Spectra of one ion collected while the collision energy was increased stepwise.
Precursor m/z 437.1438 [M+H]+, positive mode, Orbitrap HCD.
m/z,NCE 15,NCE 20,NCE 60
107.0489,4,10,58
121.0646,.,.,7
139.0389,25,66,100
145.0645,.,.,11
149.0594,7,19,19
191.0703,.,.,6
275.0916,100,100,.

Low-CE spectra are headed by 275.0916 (C15H15O5+); high-CE spectra are headed by 139.0389 (C7H7O3+).
1. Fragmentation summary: 275.0916 C15H15O5+; 149.0594 C9H9O2+; 139.0389 C7H7O3+; 107.0489 C7H7O+
2. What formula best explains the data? C21H24O10
3. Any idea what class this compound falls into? Flavonoid glycosides
4. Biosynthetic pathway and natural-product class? Shikimates and Phenylpropanoids > Flavonoids > Flavan-3-ols
5. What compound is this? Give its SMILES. OCC1OC(Oc2cc(O)c3c(c2)OC(c2ccc(O)cc2)C(O)C3)C(O)C(O)C1O
